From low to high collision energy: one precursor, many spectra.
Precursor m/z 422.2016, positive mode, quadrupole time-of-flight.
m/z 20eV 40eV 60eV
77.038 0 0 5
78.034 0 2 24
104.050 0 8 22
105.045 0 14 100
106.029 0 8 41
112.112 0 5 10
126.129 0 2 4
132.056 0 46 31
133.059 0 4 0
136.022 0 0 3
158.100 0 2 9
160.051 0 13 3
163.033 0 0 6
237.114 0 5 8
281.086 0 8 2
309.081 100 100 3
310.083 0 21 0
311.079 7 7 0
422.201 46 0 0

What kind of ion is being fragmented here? [M+H]+. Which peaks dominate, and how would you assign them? 309.081 C16H13N4OS+; 112.112 C7H14N+; 104.050 C7H6N+; 78.034 C5H4N+. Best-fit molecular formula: C23H27N5OS. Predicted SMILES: c1(-n2c(SCC(=O)N3CC(C)CC(C)C3)nnc2-c2cccnc2)ccccc1C.
